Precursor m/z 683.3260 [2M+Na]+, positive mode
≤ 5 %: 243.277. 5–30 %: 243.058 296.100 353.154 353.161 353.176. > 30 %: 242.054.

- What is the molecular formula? C17H22N4O3
- Write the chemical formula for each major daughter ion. 296.100 C14H15N3NaO3+, 242.054 C10H9N3NaO3+
- functional_groups: amide; tertiary amine; piperidine; furan; pyrimidine
- Compound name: 3,6-dimethyl-5-{7-methyl-1,7-diazaspiro[3.5]nonane-1-carbonyl}-3H,4H-furo[2,3-d]pyrimidin-4-one
- Compound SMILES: Cc1oc2ncn(C)c(=O)c2c1C(=O)N1CCC12CCN(C)CC2
- MS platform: Bruker timsTOF Pro 2
- Collision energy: 60 eV
- Collision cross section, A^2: 251.2
